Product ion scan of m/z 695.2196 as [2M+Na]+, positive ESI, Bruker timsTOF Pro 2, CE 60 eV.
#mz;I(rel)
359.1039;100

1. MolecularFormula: C16H20N2O4S
2. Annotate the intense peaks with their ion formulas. 359.1039 C16H20N2NaO4S+
